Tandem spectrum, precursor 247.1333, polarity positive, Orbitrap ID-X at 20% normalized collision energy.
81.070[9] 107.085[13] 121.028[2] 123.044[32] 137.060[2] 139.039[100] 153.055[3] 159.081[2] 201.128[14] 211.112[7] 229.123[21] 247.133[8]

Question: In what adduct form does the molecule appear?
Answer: [M+H]+
Question: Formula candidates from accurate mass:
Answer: C8H18N6OS (-1.0 ppm), C15H18O3 (+1.7 ppm), C13H20F2S (+2.6 ppm), C12H19FO4 (-2.9 ppm)
Question: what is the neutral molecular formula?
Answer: C15H18O3
Question: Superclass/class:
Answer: Prenol lipids / Sesquiterpenoids
Question: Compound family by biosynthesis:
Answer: Terpenoids; Sesquiterpenoids
Question: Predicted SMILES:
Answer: c1oc2c(c1C)C(=O)C1OC1(C)CCC=C(C)C2
Question: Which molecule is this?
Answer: Zederone
